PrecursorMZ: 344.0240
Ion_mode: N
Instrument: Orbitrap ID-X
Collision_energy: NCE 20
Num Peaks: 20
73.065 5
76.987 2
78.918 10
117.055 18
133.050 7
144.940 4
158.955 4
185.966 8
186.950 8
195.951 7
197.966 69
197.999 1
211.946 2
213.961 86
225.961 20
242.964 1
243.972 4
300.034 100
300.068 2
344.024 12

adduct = [M-H]-
formula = C12H16BrN3O4
fragments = 300.034 C11H15BrN3O2-, 225.961 C7H5BrN3O-, 213.961 C6H5BrN3O-, 197.966 C6H5BrN3-, 195.951 C6H3BrN3-, 186.950 C5H4BrN2O-, 185.966 C5H5BrN3-, 78.918 Br-
diagnostic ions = 78.918 = bromide
rdbe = 6
groups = carboxylic acid; carbamate; imidazole; aryl bromide
smiles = CC(C)(C)OC(=O)N1CCn2c(nc(Br)c2C(=O)O)C1
